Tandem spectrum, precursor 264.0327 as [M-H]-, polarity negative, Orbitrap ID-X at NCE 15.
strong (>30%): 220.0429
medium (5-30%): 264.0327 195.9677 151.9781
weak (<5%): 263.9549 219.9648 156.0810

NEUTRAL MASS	265.0409
FORMULA	C12H11NO4S
FRAGMENTS	220.0429 C11H10NO2S-
NEUTRAL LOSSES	CO2 (carbon dioxide) to 220.0429
GROUPS	carboxylic acid; benzene ring
SMILES	Cc1ccc(S(=O)(=O)n2ccc(C(=O)O)c2)cc1
